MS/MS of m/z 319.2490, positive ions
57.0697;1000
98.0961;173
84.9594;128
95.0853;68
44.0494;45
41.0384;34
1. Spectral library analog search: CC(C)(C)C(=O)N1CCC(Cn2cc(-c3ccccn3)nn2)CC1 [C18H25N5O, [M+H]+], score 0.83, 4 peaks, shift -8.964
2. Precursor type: [M+H]+
3. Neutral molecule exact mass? 318.2420
4. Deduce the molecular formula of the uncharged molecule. C18H30N4O
5. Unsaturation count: 6
6. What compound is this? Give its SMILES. C(=O)(N1CCCC(Cn2cc(C3CCCC3)nn2)C1)C(C)(C)C
7. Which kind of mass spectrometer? Orbitrap ID-X
8. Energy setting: NCE 60%
